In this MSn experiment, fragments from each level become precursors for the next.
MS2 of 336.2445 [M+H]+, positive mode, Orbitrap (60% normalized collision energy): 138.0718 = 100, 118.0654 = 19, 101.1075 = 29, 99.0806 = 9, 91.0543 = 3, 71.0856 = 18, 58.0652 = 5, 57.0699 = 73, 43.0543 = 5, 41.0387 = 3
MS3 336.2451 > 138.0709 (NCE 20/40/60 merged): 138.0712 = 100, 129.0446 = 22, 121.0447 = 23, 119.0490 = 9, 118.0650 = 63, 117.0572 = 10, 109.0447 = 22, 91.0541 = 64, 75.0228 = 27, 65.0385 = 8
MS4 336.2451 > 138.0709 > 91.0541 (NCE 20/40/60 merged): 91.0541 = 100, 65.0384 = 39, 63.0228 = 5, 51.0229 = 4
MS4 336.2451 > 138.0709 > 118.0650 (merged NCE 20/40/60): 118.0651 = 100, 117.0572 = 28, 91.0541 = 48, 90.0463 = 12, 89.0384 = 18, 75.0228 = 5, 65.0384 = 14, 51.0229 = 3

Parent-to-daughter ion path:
C19H31FN3O+ -(C11H22N2O)-> C8H9FN+ -(CH2FN)-> C7H7+
C19H31FN3O+ -(C11H22N2O)-> C8H9FN+ -(FH)-> C8H8N+
Best-fit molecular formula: C19H30FN3O. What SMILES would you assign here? CN1CCN(C(CNC(=O)CC(C)(C)C)c2ccc(F)cc2)CC1.
